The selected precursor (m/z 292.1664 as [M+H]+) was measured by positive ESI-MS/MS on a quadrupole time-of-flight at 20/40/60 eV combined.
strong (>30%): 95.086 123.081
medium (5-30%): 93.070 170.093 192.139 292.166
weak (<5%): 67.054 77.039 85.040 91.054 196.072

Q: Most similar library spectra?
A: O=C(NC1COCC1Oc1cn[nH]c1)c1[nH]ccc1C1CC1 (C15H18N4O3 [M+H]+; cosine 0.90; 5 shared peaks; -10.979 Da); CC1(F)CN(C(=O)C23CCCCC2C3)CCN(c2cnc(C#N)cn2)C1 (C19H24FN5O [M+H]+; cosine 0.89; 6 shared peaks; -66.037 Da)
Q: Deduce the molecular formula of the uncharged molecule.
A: C15H21N3O3
Q: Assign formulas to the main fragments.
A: 192.139 C12H18NO+; 170.093 C7H12N3O2+; 123.081 C8H11O+; 95.086 C7H11+; 93.070 C7H9+
Q: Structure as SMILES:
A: c1(OC2COCC2NC(=O)C(C)=C2CCCC2)cn[nH]c1
